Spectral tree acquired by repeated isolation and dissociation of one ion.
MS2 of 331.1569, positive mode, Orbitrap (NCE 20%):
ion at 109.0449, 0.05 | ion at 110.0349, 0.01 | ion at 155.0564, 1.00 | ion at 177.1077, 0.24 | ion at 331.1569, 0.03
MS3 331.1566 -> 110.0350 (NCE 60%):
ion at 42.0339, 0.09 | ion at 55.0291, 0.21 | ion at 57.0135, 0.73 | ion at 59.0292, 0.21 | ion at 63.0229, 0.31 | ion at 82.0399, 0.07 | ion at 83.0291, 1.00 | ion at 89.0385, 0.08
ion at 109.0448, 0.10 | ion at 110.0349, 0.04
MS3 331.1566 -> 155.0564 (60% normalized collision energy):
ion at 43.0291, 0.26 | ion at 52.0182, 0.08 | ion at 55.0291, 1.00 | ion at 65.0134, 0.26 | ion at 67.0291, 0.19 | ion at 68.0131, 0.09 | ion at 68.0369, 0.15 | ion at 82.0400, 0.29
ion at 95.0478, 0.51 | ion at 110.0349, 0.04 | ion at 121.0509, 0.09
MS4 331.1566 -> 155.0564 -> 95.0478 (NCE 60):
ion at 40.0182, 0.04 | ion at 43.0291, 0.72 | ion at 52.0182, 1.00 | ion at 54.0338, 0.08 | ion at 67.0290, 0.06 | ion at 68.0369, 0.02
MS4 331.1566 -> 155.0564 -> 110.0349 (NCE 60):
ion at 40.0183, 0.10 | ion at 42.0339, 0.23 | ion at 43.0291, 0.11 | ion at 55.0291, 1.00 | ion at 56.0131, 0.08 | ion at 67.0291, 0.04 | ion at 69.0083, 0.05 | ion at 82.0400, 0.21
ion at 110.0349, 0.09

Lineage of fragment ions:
C17H20FN4O2+ -(C13H16FNO)-> C4H4N3O+
C17H20FN4O2+ -(C12H13F)-> C5H7N4O2+ -(CH2NO2)-> C4H5N3+
C17H20FN4O2+ -(C12H13F)-> C5H7N4O2+ -(CH3NO)-> C4H4N3O+
What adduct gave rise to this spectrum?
[M+H]+
Deduce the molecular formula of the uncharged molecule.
C17H19FN4O2
Propose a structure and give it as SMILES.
c1nc(NC2(c3cccc(F)c3)CCCCC2)ncc1C(=O)NO
